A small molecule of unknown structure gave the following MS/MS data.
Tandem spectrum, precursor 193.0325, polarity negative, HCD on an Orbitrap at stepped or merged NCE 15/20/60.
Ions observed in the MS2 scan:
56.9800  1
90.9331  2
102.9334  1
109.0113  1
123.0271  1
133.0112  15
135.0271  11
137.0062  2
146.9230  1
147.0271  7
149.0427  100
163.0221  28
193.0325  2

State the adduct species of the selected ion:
[M-H]-
State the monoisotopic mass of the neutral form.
194.0402
Molecular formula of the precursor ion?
C10H9O2S-
Which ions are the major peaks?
163.0221 C9H7OS-, 149.0427 C9H9S-, 147.0271 C9H7S-, 135.0271 C8H7S-, 133.0112 C8H5S-
Q: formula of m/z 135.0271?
C8H7S-
Losses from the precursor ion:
CH2O (formaldehyde) to 163.0221, CO2 (carbon dioxide) to 149.0427, CH2O2 (formic acid (or H2O + CO)) to 147.0271
Elemental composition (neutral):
C10H10O2S
Q: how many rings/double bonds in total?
6
Substructures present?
carboxylic acid, thioether, benzene ring
Output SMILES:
c1cccc2c1C(C(=O)O)CCS2
Proposed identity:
Thiochroman-4-carboxylic Acid
